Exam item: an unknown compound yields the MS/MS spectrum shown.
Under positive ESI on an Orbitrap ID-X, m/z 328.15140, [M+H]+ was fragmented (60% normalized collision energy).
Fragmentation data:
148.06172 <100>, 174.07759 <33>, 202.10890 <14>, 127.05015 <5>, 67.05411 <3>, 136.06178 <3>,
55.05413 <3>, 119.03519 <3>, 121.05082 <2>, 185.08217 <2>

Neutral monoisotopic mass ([M+H]+): 328.15140 - 1.0073 = 327.1441 Da
Formula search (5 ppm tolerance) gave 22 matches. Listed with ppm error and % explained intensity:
C7H18F5N7O2 -0.3 ppm, 29%
C15H17N7O2 -0.8 ppm, 100%
C12H23F2N3O3S +4.0 ppm, 8%
C12H18FN7O3 -4.3 ppm, 99%
Top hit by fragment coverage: C15H17N7O2 [-0.8 ppm, RDBE 11]
Assign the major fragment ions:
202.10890 C10H12N5+, loss of C5H6N2O2
174.07759 C8H8N5+, loss of C7H10N2O2
148.06172 C6H6N5+, loss of C9H12N2O2
127.05015 C5H7N2O2+, loss of C10H11N5
67.05411 C5H7+, loss of C10H11N7O2
Structure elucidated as COc1cnc(OC2CCN(c3ncnc4nc[nH]c34)CC2)nc1; its formula is C15H17N7O2.
